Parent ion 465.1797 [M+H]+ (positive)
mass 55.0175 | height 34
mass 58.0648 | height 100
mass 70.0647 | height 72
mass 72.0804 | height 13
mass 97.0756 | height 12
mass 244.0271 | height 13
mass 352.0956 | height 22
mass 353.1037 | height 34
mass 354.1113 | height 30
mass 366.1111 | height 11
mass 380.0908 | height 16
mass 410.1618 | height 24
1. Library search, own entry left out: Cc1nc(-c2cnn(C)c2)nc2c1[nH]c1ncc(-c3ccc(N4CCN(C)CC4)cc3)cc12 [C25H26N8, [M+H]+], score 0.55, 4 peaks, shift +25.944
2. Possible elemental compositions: C16H26ClF5N6O2 (-0.4 ppm), C17H32F3N2O5PS (+0.6 ppm), C24H25ClN6O2 (-0.7 ppm), C19H26Cl2N10 (+1.1 ppm), C22H29N2O7P (+2.6 ppm); 132 CHNOPSFCl formulas within 5 ppm
3. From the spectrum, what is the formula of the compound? C24H25ClN6O2
4. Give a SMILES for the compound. C1CN(c2ccc(Nc3ncc(Cl)c(Oc4cccc(NC(=O)C=C)c4)n3)cc2)CCN1C
5. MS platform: Orbitrap ID-X
6. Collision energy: 45% (normalized)
